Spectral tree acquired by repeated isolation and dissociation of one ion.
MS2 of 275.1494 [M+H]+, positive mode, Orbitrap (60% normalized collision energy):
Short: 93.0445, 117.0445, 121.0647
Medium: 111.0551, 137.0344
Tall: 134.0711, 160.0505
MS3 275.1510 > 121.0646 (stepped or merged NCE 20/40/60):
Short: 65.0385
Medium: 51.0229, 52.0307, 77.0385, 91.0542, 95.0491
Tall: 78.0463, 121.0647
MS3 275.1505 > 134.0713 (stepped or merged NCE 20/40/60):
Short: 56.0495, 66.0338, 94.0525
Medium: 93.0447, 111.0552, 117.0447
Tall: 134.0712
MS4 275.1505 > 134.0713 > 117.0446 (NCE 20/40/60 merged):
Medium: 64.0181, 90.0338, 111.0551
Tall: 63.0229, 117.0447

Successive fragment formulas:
C14H19N4O2+ -(C7H11NO2)-> C7H8N3+ -(H3N)-> C7H5N2+
1. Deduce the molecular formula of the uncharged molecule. C14H18N4O2
2. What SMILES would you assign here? CC1(NC(=O)Nc2ccn3ccnc3c2)CCCOC1
